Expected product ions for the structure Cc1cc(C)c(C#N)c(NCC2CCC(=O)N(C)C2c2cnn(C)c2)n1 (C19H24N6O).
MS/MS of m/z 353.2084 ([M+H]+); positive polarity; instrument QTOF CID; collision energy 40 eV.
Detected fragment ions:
194.130	100	C10H16N3O+
133.077	96	C8H9N2+
160.088	95	C9H10N3+
121.077	85	C7H9N2+
163.087	41	C9H11N2O+
175.088	19	C10H11N2O+
206.129	14	C11H16N3O+
147.092	11	C9H11N2+
149.108	11	C9H13N2+
135.092	9	C8H11N2+
95.061	6	C5H7N2+
131.061	5	C8H7N2+
94.066	4	C6H8N+
106.066	3	C7H8N+
80.050	3	C5H6N+
137.109	2	C8H13N2+
CCS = 185.6
